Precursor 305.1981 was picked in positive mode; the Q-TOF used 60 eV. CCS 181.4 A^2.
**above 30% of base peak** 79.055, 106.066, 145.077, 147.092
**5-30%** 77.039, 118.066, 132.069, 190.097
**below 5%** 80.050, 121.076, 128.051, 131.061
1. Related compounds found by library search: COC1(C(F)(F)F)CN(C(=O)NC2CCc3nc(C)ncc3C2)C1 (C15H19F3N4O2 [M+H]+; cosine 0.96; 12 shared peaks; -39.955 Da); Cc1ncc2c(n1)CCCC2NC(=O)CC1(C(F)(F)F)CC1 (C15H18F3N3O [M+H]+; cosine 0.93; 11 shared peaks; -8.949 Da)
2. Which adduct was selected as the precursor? [M+H]+
3. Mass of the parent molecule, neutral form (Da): 304.1899
4. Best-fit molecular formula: C16H24N4O2
5. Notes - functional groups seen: urea; pyrimidine
6. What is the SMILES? C1Cc2nc(C)ncc2CC1NC(=O)N1CC(OC(C)C)C1
